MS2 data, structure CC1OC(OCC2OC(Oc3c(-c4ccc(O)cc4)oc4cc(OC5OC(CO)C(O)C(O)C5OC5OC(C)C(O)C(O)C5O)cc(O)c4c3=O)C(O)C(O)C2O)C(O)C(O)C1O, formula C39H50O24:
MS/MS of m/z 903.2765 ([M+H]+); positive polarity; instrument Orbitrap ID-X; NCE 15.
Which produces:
S [30-100%]:
287.0554; 449.1076
M [5-30%]:
85.0280 [C4H5O2+]; 129.0543 [C6H9O3+]; 147.0649 [C6H11O4+]; 293.1232 [C12H21O8+]; 595.1667 [C27H31O15+]; 611.1599
